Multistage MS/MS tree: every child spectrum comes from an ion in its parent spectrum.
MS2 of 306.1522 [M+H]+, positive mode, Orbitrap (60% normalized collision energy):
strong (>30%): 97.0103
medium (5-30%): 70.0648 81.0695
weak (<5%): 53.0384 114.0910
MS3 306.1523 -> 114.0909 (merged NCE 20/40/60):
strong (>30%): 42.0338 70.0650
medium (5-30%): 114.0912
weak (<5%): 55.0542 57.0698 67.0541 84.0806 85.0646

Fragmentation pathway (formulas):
C17H24NO2S+ -(C11H12OS)-> C6H12NO+
Chemical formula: C17H23NO2S
Output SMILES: C1C=CCC(C(=O)N(Cc2cccs2)C2CCOCC2)C1
